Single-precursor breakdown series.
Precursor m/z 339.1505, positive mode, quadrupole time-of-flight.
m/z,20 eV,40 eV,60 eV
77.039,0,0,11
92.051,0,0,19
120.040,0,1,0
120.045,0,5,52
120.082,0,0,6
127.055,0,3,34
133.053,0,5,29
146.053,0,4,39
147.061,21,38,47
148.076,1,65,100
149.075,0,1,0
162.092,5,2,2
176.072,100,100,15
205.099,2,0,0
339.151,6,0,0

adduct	[M+H]+
fragments	176.072 C10H10NO2+, 147.061 C10H8F+, 146.053 C10H7F+, 133.053 C8H7NO+, 120.045 C7H6NO+, 77.039 C6H5+
formula	C20H19FN2O2
smiles	CN1CCOc2ccc(C(=O)NC3C4Cc5cc(F)ccc5C43)cc21
name	N-{4-fluoro-1H,1aH,6H,6aH-cyclopropa[a]inden-1-yl}-4-methyl-3,4-dihydro-2H-1,4-benzoxazine-6-carboxamide
